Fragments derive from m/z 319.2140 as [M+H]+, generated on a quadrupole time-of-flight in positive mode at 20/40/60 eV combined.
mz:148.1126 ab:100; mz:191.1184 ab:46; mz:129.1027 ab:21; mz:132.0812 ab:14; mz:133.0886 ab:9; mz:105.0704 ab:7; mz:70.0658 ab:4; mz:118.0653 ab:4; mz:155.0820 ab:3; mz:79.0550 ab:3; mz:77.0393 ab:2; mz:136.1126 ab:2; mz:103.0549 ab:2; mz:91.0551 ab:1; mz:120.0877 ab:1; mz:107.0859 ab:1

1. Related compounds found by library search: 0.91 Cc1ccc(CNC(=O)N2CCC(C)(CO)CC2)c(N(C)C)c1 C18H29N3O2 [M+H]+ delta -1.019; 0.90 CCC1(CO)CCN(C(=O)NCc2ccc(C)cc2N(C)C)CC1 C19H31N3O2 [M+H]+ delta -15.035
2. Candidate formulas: C17H26N4O2 (+3.6 ppm), C17H34OS2 (+5.1 ppm), C14H30N4O2S (-7.0 ppm), C22H26N2 (-9.0 ppm); 14 CHNOPSFCl formulas within 10 ppm
3. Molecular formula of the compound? C17H26N4O2
4. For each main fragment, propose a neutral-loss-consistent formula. 191.1184 C11H15N2O+, 148.1126 C10H14N+, 129.1027 C6H13N2O+
5. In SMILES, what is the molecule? Cc1ccc(CNC(=O)N2CCCC2C(=O)NC)c(N(C)C)c1
